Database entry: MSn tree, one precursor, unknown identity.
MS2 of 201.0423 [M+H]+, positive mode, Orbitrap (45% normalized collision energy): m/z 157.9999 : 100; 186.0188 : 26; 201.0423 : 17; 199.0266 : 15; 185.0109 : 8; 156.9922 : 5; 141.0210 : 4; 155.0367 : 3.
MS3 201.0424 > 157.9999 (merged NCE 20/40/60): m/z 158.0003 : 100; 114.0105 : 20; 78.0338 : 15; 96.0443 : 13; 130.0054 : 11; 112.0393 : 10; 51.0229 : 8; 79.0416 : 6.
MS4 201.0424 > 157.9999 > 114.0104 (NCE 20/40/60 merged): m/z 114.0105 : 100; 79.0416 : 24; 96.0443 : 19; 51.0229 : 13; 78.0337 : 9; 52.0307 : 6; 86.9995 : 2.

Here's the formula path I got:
C8H10ClN2O2+ -(C2H5N)-> C6H5ClNO2+ -(CO2)-> C5H5ClN+
{"formula": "C8H9ClN2O2", "smiles": "CN(C)c1ncc(C(=O)O)cc1Cl", "name": "5-chloro-6-(dimethylamino)pyridine-3-carboxylic acid"}
